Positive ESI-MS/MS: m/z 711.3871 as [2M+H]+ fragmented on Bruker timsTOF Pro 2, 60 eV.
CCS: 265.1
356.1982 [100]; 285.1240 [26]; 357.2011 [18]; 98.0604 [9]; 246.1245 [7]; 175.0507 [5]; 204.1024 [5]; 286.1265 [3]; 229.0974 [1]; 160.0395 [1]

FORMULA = C20H25N3O3
FRAGMENTS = 356.1982 C20H26N3O3+; 285.1240 C16H17N2O3+; 246.1245 C13H16N3O2+; 175.0507 C9H7N2O2+; 98.0604 C5H8NO+
RDBE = 10
NAME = 5-cyclohexyl-3-{[4-(pyrrolidine-1-carbonyl)phenoxy]methyl}-1,2,4-oxadiazole
SMILES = O=C(c1ccc(OCc2noc(C3CCCCC3)n2)cc1)N1CCCC1
